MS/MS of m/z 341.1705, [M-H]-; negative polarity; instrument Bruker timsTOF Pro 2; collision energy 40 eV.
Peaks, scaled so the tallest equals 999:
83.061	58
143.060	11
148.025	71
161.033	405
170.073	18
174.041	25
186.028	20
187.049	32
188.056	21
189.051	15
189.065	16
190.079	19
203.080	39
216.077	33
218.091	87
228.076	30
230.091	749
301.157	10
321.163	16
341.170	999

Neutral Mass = 342.1780
Precursor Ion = C15H20F3N6-
Fragments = 230.091 C10H11F3N3-, 218.091 C9H11F3N3-, 203.080 C9H10F3N2-, 161.033 C6H4F3N2-, 148.025 C5H3F3N2-
Formula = C15H21F3N6
Rdbe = 7
Groups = tertiary amine; piperidine; imidazole; trifluoromethyl
Smiles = CCCn1ncnc1CN1CCCC(c2ncc(C(F)(F)F)[nH]2)C1
